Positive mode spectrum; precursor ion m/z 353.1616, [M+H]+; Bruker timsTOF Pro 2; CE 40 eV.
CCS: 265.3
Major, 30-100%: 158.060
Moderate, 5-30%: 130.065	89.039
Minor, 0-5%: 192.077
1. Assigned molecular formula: C19H20N4O3
2. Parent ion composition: C19H21N4O3+
3. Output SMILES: Cc1nnc(C23COCC2CN(C(=O)c2cc4ccccc4n2C)C3)o1
